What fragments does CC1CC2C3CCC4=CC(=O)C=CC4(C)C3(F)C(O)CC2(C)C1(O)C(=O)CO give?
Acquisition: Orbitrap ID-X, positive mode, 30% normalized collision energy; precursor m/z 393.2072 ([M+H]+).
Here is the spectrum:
|Mass|I|ion|
|:-:|:-:|:-:|
|135.0805|358|C9H11O+|
|147.0805|999|C10H11O+|
|161.0962|277|C11H13O+|
|171.0806|604|C12H11O+|
|173.0964|348|C12H13O+|
|185.0963|323|C13H13O+|
|237.1275|400|C17H17O+|
|279.1745|716|C20H23O+|
